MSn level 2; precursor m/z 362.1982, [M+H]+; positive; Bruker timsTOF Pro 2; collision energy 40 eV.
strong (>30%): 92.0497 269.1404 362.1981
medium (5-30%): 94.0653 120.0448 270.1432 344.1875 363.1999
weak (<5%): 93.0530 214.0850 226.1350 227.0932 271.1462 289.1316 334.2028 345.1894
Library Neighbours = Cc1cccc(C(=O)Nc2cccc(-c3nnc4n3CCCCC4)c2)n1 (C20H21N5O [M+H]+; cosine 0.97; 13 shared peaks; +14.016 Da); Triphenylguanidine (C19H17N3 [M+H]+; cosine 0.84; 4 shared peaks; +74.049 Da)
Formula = C21H23N5O
Smiles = c1(C)ccc(-c2nnc3n2CCCCC3)cc1NC(=O)c1cccc(C)n1
